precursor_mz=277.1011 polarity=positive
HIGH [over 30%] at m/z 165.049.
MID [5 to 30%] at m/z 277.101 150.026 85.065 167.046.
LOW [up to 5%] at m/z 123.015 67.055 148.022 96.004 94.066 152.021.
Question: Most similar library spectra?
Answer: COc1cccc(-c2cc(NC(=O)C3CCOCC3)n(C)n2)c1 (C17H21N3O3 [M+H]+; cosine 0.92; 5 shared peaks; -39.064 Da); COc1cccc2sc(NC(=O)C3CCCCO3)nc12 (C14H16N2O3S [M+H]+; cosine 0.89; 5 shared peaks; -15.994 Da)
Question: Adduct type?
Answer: [M+H]+
Question: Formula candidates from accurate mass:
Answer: C22H12 (-0.3 ppm), C14H16N2O2S (+2.1 ppm), C8H19Cl2FN4O (+6.6 ppm), C6H15ClF2N6O2 (+9.1 ppm); 35 CHNOPSFCl formulas within 10 ppm
Question: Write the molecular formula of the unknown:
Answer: C14H16N2O2S
Question: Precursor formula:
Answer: C14H17N2O2S+
Question: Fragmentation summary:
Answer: 165.049 C8H9N2S+, 150.026 C7H6N2S+, 85.065 C5H9O+
Question: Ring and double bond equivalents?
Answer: 8
Question: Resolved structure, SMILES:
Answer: C(=O)(N=c1sc2ccccc2n1C)C1CCOCC1
Question: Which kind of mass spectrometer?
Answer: Bruker timsTOF Pro 2
Question: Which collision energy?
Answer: 20/40/60 eV combined
Question: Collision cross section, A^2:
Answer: 158.8
